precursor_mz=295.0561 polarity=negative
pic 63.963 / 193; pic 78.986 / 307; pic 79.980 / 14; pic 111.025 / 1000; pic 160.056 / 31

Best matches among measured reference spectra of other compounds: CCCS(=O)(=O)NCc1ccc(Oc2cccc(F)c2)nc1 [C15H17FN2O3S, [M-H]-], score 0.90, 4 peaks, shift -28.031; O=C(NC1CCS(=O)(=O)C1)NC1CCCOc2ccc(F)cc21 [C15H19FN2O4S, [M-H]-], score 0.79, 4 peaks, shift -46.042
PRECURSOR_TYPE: [M-H]-
Which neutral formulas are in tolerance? C13H13FN2O3S (+1.0 ppm), C11H15F3N2S2 (+1.7 ppm), C21H12S (-8.8 ppm); 60 CHNOPSFCl formulas within 10 ppm
Assigned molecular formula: C13H13FN2O3S
Formula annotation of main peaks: 160.056 C10H7FN-; 111.025 C6H4FO-; 78.986 CH3O2S-; 63.963 O2S-
In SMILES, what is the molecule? CS(=O)(=O)NCc1ccc(Oc2cccc(F)c2)nc1
Which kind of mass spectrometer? Bruker timsTOF Pro 2
Energy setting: 40 eV
CCS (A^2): 173.1
